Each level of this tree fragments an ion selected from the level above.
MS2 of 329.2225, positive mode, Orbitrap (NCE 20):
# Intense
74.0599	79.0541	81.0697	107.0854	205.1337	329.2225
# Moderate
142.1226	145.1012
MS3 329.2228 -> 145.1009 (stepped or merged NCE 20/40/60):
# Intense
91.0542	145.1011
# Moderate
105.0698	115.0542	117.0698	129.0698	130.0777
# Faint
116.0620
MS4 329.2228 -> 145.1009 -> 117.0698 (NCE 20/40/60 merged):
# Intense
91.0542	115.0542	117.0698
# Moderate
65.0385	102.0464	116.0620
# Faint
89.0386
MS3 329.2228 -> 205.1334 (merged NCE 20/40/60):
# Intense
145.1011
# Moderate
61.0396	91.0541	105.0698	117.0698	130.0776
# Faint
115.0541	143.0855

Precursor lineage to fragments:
C20H29N2O2+ -(C9H16N2O2)-> C11H13+ -(C2H4)-> C9H9+
C20H29N2O2+ -(C8H12O)-> C12H17N2O+
Adduct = [M+H]+
Formula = C20H28N2O2
Smiles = CC1(C)CC(NC(=O)NC2CCOC(C3CC3)C2)c2ccccc21
